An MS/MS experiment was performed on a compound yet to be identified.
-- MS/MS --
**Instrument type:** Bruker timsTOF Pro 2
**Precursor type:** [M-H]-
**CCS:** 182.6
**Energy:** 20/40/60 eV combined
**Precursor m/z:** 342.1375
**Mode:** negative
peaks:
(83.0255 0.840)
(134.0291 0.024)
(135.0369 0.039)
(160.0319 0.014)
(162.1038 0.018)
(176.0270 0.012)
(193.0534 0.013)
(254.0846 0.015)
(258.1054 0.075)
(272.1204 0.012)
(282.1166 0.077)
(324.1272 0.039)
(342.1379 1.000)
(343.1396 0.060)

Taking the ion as [M-H]-, the neutral mass is 342.1375 + 1.0073 = 343.1448 Da.
Formula: C17H18FN5O2, +0.9 ppm, RDBE 11 (one of 48 candidates at 10 ppm).
The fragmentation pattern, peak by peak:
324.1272 C17H15FN5O-, loss of water (H2O)
282.1166 C15H13FN5-, loss of C2H4O2
258.1054 C14H13FN3O-, loss of C3H4N2O
135.0369 C7H4FN2-, loss of C10H13N3O2
83.0255 C3H3N2O-, loss of C14H14FN3O
Candidate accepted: Cc1nc(C2(NC(=O)c3cc(F)cc4[nH]cnc34)CCCCC2)no1, C17H18FN5O2.
